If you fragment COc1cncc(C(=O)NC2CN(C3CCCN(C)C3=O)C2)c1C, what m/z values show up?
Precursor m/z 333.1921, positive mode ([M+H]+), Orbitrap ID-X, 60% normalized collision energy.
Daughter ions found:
70.065   18 = C4H8N+
82.065   37 = C5H8N+
84.080   100 = C5H10N+
92.049   6 = C6H6N+
96.080   7 = C6H10N+
108.080   6 = C7H10N+
112.075   5 = C6H10NO+
122.060   5 = C7H8NO+
139.123   8 = C8H15N2+
141.102   5 = C7H13N2O+
150.055   5 = C8H8NO2+
167.118   5 = C9H15N2O+
